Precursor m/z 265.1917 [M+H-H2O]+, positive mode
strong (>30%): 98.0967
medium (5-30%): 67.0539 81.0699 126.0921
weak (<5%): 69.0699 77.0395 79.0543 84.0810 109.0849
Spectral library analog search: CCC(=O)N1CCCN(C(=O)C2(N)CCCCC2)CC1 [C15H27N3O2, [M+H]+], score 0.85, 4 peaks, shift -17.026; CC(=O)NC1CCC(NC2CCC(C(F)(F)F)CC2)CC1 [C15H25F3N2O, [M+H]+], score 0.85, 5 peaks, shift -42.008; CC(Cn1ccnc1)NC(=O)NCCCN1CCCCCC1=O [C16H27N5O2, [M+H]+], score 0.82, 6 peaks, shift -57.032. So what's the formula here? C15H26N2O3. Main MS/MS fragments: 126.0921 C7H12NO+, 98.0967 C6H12N+, 81.0699 C6H9+, 69.0699 C5H9+, 67.0539 C5H7+. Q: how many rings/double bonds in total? 4. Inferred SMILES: O=C(CN1CCCCCC1=O)NCC1CCCCC1O. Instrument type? Bruker timsTOF Pro 2. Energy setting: 60 eV. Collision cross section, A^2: 163.1.
